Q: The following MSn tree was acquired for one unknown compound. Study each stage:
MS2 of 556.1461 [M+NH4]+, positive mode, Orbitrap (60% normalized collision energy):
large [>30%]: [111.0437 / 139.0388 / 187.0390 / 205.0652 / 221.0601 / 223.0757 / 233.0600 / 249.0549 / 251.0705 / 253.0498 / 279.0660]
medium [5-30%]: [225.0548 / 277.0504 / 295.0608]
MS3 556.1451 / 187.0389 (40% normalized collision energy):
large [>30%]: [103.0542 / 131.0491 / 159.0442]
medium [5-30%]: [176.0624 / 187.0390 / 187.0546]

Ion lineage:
C27H26NO12+, minus C16H19NO9 gives C11H7O3+
Formula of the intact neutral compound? C27H22O12
Natural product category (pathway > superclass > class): Shikimates and Phenylpropanoids > Lignans
Which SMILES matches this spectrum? O=C(C=Cc1ccc(O)c2c1C(C(=O)O)C(c1ccc(O)c(O)c1)O2)OC(Cc1ccc(O)c(O)c1)C(=O)O
Best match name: Lithospermic acid
Typical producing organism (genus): Salvia
